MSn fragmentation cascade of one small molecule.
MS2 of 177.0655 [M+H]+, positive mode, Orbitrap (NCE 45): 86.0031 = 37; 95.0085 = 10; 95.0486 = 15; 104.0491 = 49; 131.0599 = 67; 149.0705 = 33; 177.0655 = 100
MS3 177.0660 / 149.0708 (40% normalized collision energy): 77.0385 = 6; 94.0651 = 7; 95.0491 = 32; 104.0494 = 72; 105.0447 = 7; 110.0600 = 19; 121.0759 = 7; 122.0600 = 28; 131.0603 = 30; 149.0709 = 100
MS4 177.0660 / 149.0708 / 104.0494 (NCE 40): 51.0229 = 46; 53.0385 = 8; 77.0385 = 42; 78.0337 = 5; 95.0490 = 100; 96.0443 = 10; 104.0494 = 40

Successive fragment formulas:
C9H9N2O2+, minus CO gives C8H9N2O+, minus CH3NO gives C7H6N+
Q: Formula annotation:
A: C9H8N2O2
Q: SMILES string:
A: Cc1ccn2cc(C(=O)O)nc2c1
